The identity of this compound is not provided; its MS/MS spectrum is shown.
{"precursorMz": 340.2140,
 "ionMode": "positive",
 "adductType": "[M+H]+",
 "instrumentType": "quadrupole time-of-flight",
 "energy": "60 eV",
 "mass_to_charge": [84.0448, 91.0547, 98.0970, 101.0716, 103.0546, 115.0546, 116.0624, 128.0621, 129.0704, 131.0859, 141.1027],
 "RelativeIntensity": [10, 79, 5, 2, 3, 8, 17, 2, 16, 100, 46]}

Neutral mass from [M+H]+: 340.2140 - 1.0073 = 339.2067 Da.
Note: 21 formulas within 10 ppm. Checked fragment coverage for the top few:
C16H26FN5O2 -1.0 ppm, 100%
C19H25N5O +2.4 ppm, 100%
C17H30N3O2P -2.5 ppm, 100%
C18H30ClN3O -3.0 ppm, 91%
C16H29N5OS -7.5 ppm, 100%
Rather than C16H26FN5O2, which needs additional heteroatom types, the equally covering C19H25N5O is selected (+2.4 ppm, RDBE 10).
Which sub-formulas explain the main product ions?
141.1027 C7H13N2O+, loss of C12H13N3
131.0859 C10H11+, loss of C9H15N5O
129.0704 C10H9+, loss of C9H17N5O
116.0624 C9H8+, loss of C10H18N5O
91.0547 C7H7+, loss of C12H19N5O; benzyl/tropylium
These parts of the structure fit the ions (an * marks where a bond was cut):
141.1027 *CC(C)NC(=O)N(*)C1CC1
131.0859 *C1CCCc2ccccc21
129.0704 *C1CCCc2ccccc21
116.0624 *CCCc1ccccc1*
Spectrum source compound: CC(Cn1cncn1)NC(=O)N(C1CC1)C1CCCc2ccccc21, C19H25N5O.
